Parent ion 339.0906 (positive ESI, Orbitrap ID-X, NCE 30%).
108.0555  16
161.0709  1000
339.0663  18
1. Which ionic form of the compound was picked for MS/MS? [M+H]+
2. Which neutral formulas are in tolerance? C17H14N4O2S (-1.3 ppm), C10H19F4N2O2PS (-2.3 ppm), C12H17F2N2O5P (-2.9 ppm), C18H15N2O3P (+3.8 ppm); 48 CHNOPSFCl formulas within 5 ppm
3. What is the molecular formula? C17H14N4O2S
4. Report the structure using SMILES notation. Cn1nc(CNC(=O)c2nc3ccccc3s2)cc1-c1ccco1
